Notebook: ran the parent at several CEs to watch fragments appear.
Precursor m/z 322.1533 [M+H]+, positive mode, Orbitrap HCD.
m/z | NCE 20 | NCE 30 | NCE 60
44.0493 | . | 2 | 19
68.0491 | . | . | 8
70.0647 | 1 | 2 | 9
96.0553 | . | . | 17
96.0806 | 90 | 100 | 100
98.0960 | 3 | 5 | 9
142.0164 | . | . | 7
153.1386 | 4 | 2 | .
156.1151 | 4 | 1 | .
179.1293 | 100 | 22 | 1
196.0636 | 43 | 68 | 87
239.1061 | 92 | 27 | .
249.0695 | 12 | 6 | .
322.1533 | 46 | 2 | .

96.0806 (C6H10N+) becomes the base peak at high energy, while 179.1293 (C9H15N4+) holds that role at low energy.
{"fragments": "239.1061 C11H16ClN4+; 196.0636 C9H11ClN3+; 179.1293 C9H15N4+; 96.0806 C6H10N+; 96.0553 C4H6N3+; 44.0493 C2H6N+", "formula": "C14H20ClN7", "smiles": "N1(Cc2ncnn2C)CCC(N(C)c2ncc(Cl)cn2)CC1"}
